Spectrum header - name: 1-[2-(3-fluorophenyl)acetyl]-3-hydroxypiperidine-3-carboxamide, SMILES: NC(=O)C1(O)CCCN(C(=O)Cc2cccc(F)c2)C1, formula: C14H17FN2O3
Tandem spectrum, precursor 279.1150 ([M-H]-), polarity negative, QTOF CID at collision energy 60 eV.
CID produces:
**SMALL, ≤ 5 %** 78.035 [C5H4N-]
**MEDIUM, 5–30 %** 135.030, 98.060 [C5H8NO-]
**LARGE, > 30 %** 135.025 [C8H4FO-]
